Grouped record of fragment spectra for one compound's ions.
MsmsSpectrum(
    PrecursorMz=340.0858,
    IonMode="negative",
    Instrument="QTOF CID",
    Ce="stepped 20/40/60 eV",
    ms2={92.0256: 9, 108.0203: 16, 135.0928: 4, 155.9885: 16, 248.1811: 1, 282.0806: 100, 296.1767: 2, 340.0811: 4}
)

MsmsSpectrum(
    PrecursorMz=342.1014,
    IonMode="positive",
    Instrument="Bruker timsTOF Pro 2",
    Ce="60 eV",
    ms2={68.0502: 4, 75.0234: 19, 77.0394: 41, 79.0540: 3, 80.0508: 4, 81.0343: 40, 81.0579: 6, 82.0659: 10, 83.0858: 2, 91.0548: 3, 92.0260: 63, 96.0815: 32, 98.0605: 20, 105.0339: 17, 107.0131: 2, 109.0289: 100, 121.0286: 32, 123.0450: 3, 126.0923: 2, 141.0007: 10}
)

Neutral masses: 341.0931 from 340.0858 as [M-H]-, 341.0941 from 342.1014 as [M+H]+.
- Provide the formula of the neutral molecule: C15H19NO6S
- Fragmentation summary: from the [M-H]- precursor, 282.0806 C13H16NO4S-; 155.9885 C6H4O3S-; 92.0256 C6H4O-
- Any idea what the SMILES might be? O=C(O)COc1ccc(S(=O)(=O)N2CCOCC3(CC3)C2)cc1
- Record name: 2-(4-{5-oxa-8-azaspiro[2.6]nonane-8-sulfonyl}phenoxy)acetic acid
